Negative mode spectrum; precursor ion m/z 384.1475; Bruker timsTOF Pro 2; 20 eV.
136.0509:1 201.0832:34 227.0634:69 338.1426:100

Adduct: [M+HCOO]-
Candidate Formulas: C18H18FN5O (-0.7 ppm), C10H22FN7O3S (+1.2 ppm), C17H22FNO5 (+3.2 ppm); 41 CHNOPSFCl formulas within 10 ppm
Formula: C18H18FN5O
Fragments: 338.1426 C18H17FN5O-, 227.0634 C13H8FN2O-, 201.0832 C12H10FN2-
Smiles: n1ccccc1C(NC(=O)Nc1cn(C)nc1C)c1cccc(F)c1
